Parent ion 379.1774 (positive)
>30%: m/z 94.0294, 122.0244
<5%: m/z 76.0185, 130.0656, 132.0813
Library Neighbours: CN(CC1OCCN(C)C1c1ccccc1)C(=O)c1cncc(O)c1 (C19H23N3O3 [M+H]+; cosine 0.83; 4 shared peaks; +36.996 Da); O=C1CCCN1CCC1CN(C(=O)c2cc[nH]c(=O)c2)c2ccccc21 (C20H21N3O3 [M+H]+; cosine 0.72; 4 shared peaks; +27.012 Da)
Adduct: [M+H]+
Neutral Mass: 378.1692
Formula: C21H22N4O3
Fragments: 130.0656 C9H8N+, 122.0244 C6H4NO2+, 94.0294 C5H4NO+
Groups: amide; benzene ring; pyridine
Smiles: Cc1nnc(C2Cc3ccccc3CN2C(=O)c2cncc(OC(C)C)c2)o1
Name: 3-(5-methyl-1,3,4-oxadiazol-2-yl)-2-[5-(propan-2-yloxy)pyridine-3-carbonyl]-1,2,3,4-tetrahydroisoquinoline
Instrument: Bruker timsTOF Pro 2
Collision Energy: 60 eV
Ccs: 195.9
